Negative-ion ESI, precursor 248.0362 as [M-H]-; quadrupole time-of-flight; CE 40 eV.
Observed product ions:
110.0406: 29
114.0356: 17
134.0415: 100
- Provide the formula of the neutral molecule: C12H8FNO4
- Total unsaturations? 9
- Identity: 5-[(3-fluorophenyl)carbamoyl]furan-3-carboxylic acid
- Assigned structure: O=C(O)c1coc(C(=O)Nc2cccc(F)c2)c1
